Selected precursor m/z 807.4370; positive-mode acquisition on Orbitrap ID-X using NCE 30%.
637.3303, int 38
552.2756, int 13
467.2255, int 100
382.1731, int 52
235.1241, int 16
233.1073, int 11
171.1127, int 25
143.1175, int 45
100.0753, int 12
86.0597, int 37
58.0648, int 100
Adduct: [M+H]+
Formula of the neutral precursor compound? C42H56F2N8O6
Key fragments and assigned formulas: 467.2255 C26H29F2N4O2+; 382.1731 C22H22F2N3O+; 58.0648 C3H8N+
Can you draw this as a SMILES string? CCC(NC(=O)C(C)NC)C(=O)N1CC(O)CC1Cc1c(-c2[nH]c3cc(F)ccc3c2CC2CC(O)CN2C(=O)C(CC)NC(=O)C(C)NC)[nH]c2cc(F)ccc12
Identity: Birinapant
